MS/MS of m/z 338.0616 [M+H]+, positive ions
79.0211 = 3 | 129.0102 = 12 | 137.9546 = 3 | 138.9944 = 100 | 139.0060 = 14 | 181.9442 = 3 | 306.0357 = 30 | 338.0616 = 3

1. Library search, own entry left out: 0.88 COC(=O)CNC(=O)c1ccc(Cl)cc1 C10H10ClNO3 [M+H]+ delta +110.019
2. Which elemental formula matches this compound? C16H16ClNO3S
3. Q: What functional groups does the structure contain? ester, amide, methoxy, benzene ring, thiophene, aryl chloride
4. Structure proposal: Cc1sc(NC(=O)c2ccc(Cl)cc2)c(C(=O)OC)c1CC
5. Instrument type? Orbitrap ID-X
6. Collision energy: stepped or merged NCE 20/30/60
